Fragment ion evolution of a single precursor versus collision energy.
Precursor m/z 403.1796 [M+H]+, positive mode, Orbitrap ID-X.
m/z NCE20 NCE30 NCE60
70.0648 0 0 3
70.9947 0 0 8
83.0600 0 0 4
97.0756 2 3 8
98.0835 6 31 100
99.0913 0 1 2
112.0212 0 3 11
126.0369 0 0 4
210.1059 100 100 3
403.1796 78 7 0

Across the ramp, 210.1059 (C10H16N3S+) is the base peak at the low end and 98.0835 (C5H10N2+) at the high end.
Fragment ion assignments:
210.1059 C10H16N3S+, 112.0212 C5H6NS+, 98.0835 C5H10N2+
Neutral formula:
C20H26N4O3S
2D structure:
CCOC(=O)c1ccccc1NC(=O)CN1CCN(Cc2csc(C)n2)CC1
